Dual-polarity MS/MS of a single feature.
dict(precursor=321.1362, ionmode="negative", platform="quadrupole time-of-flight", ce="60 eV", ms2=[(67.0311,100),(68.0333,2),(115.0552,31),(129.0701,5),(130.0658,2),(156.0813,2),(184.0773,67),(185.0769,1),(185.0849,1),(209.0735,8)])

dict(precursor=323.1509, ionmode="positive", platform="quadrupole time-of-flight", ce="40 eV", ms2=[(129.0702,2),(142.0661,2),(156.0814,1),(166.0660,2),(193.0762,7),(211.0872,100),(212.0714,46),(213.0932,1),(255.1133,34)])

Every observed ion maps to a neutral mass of 322.1435 from 321.1362 as [M-H]-; 322.1436 from 323.1509 as [M+H]+.
Identify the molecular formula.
C18H18N4O2
Peak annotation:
from the [M-H]- precursor, 209.0735 C13H9N2O-; 184.0773 C12H10NO-; 67.0311 C3H3N2-
Write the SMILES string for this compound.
Cc1cccc(-c2ccc(C(=O)NCCn3ccnc3)c(=O)[nH]2)c1
